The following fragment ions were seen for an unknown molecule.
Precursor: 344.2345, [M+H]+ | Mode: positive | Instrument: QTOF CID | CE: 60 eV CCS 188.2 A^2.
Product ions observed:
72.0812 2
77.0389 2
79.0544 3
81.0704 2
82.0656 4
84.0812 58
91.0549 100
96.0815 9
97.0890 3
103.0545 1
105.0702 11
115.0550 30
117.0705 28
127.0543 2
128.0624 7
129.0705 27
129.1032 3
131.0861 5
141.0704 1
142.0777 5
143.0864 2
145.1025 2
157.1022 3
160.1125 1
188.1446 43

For [M+H]+ the neutral molecule weighs 344.2345 - 1.0073 = 343.2272.
Mass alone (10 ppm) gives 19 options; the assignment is C20H29N3O2, error +3.6 ppm, RDBE 8.
Diagnostic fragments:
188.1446 C13H18N+, loss of C7H12N2O2
129.0705 C10H9+, loss of C10H21N3O2
117.0705 C9H9+, loss of C11H21N3O2
115.0550 C9H7+, loss of C11H23N3O2
105.0702 C8H9+, loss of C12H21N3O2
91.0549 C7H7+, loss of C13H23N3O2; benzyl/tropylium
84.0812 C5H10N+, loss of C15H20N2O2; tetrahydropyridinium (piperidine type)
Candidate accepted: O=C(CN1CCCCC1Cc1ccccc1)NCC(=O)N1CCCC1, C20H29N3O2.
